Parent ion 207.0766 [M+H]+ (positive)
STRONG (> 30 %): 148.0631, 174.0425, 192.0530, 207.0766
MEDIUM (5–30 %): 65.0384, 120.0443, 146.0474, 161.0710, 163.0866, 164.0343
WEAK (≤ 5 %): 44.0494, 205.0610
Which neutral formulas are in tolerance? C10H10N2O3 (+0.9 ppm), C8H12F2N2S (+1.9 ppm), C7H11FN2O4 (-4.7 ppm). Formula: C10H10N2O3. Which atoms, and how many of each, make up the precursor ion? C10H11N2O3+. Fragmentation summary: 192.0530 C9H8N2O3+, 174.0425 C9H6N2O2+, 164.0343 C8H6NO3+, 163.0866 C9H11N2O+, 161.0710 C9H9N2O+, 148.0631 C8H8N2O+, 146.0474 C8H6N2O+, 120.0443 C7H6NO+. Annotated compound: 2-(Dimethylamino)-1,3-benzoxazole-7-carboxylic acid. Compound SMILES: CN(C)c1nc2cccc(C(=O)O)c2o1. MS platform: Orbitrap ID-X. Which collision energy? NCE 45.
